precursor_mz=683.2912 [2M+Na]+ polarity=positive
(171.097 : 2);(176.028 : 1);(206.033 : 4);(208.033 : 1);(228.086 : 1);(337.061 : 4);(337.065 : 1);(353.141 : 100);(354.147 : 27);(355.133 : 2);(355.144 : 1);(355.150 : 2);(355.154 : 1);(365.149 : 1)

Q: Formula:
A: C17H22N4OS
Q: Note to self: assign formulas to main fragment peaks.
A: 353.141 C17H22N4NaOS+
Q: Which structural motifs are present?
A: urea; benzene ring; thiazole
Q: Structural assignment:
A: CN(C)c1nc(CNC(=O)NCC2(c3ccccc3)CC2)cs1
Q: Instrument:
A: Bruker timsTOF Pro 2
Q: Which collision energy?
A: 20/40/60 eV combined
Q: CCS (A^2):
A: 254.8
